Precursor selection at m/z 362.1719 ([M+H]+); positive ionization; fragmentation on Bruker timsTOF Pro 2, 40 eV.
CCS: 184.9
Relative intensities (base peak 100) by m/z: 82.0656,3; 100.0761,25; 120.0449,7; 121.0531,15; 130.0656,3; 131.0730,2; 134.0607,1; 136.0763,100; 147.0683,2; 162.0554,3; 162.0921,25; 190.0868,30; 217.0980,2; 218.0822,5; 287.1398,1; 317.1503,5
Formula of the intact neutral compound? C18H23N3O5. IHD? 9. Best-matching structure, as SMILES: COc1ccccc1N1CC(C(=O)NC2(C(N)=O)CCOCC2)CC1=O.
